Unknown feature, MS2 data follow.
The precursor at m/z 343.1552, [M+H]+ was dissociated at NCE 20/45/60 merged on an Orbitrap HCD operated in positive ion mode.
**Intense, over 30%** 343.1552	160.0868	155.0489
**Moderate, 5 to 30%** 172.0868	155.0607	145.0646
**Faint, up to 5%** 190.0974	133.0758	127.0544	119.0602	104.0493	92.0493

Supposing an [M+H]+ ion, M works out to 343.1552 - 1.0073 = 342.1479 Da.
28 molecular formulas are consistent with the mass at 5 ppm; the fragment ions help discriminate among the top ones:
C21H18N4O -0.4 ppm, 92%
C11H16F2N10O +0.8 ppm, 92%
C13H20ClFN8 -1.2 ppm, 84%
C18H19FN4O2 -3.7 ppm, 92%
C9H21F2N8O2P -4.1 ppm, 64%
Candidate C21H18N4O preferred (-0.4 ppm, RDBE 15); candidates such as C11H16F2N10O achieve the same coverage only with more heteroatom kinds.
Given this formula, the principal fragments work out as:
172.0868 C10H10N3+, loss of C11H9NO
160.0868 C9H10N3+, loss of C12H9NO
155.0607 C10H7N2+, loss of C11H12N2O
155.0489 C11H7O+, loss of C10H12N4
Matched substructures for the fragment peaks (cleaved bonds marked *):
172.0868 *CCc1c(C*)cnc2cc(C)nn12
155.0489 *C(=O)c1cccc2ccccc12
It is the C21H18N4O compound drawn as Cc1cc2ncc3c(n2n1)CCN(C(=O)c1cccc2ccccc12)C3.
